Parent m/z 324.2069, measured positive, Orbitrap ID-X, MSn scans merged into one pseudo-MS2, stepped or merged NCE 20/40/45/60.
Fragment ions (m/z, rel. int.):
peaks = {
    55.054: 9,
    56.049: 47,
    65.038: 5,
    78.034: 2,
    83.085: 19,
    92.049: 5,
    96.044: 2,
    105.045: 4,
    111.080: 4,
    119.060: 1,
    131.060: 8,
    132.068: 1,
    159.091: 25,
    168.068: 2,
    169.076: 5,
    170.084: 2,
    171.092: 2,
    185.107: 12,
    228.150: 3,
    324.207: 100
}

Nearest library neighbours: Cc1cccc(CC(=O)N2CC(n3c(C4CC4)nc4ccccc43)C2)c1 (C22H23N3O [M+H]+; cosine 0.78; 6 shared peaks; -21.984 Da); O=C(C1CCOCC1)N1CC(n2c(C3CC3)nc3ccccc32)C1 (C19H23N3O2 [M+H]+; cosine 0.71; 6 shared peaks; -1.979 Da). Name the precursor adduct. [M+H]+. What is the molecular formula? C20H25N3O. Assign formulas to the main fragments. 185.107 C12H13N2+, 159.091 C10H11N2+, 131.060 C8H7N2+, 92.049 C6H6N+, 83.085 C6H11+, 65.038 C5H5+, 56.049 C3H6N+, 55.054 C4H7+. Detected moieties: amide, benzene ring, imidazole. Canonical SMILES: O=C(CC1CCCC1)N1CC(n2c(C3CC3)nc3ccccc32)C1.
